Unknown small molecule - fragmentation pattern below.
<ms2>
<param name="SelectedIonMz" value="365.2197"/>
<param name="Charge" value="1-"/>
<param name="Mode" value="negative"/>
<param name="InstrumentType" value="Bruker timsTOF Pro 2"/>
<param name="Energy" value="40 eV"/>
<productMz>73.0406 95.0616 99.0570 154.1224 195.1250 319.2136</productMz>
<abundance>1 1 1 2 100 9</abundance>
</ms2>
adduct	[M+HCOO]-
formula	C17H28N4O2
smiles	Cc1c(C(C)NC(=O)CNC(=O)CC2CCCCC2)cnn1C
name	2-(2-cyclohexylacetamido)-N-[1-(1,5-dimethyl-1H-pyrazol-4-yl)ethyl]acetamide
